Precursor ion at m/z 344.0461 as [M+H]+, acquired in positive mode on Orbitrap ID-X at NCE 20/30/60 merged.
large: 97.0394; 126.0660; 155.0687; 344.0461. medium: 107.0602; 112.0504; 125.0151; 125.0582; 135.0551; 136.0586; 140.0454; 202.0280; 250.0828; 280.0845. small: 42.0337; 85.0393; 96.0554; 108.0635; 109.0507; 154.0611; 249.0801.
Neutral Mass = 343.0394
Precursor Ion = C13H15ClN3O4S+
Fragments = 155.0687 C6H9N3O2+; 140.0454 C5H6N3O2+; 126.0660 C5H8N3O+; 125.0151 C7H6Cl+; 97.0394 C4H5N2O+
Diagnostic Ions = 125.0151 = chlorobenzyl
Formula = C13H14ClN3O4S
Rdbe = 8
Groups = methoxy, aniline nitrogen, sulfonamide, benzene ring, pyrimidine, aryl chloride
Smiles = COc1ncc(NS(=O)(=O)Cc2cccc(Cl)c2)c(OC)n1
